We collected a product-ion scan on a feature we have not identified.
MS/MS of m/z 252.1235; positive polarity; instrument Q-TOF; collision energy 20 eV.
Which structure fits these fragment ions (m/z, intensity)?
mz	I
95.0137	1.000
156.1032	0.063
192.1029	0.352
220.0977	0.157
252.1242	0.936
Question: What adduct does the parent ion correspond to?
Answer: [M+H]+
Question: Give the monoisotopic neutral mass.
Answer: 251.1158
Question: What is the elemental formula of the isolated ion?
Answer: C13H18NO4+
Question: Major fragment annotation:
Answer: 220.0977 C12H14NO3+; 192.1029 C11H14NO2+; 156.1032 C8H14NO2+; 95.0137 C5H3O2+
Question: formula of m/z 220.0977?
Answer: C12H14NO3+
Question: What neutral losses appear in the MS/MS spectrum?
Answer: CH4O (methanol) to 220.0977
Question: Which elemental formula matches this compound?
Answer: C13H17NO4
Question: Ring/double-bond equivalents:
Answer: 6
Question: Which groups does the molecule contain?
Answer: ester; amide; methoxy; piperidine; furan
Question: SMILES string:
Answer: COC(=O)C1CCN(C(=O)c2ccoc2)CC1C
Question: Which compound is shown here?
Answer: methyl 1-(furan-3-carbonyl)-3-methylpiperidine-4-carboxylate
